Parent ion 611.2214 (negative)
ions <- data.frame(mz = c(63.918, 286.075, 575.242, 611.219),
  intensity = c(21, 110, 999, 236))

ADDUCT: [M+Cl]-
NEUTRAL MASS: 576.2519
FORMULA: C30H36N6O4S
PRECURSOR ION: C30H36ClN6O4S-
FRAGMENTS: 575.242 C30H35N6O4S-
NEUTRAL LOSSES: ClH (hydrogen chloride) to 575.242
SMILES: CCOC(=O)c1cccc(NC(=O)CCCCCCCSc2nnc(Cc3nn(C)c(=O)c4ccccc34)n2C)c1
NAME: IL-15-IN-1
INSTRUMENT: Orbitrap ID-X
COLLISION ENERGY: 20% (normalized)
